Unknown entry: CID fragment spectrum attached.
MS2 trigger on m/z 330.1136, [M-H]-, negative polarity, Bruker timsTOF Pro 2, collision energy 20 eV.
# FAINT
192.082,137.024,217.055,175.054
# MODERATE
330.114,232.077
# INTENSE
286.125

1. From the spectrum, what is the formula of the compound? C18H18FNO4
2. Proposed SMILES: Cc1oc(CN(C)C(=O)C2CC2c2ccc(F)cc2)cc1C(=O)O
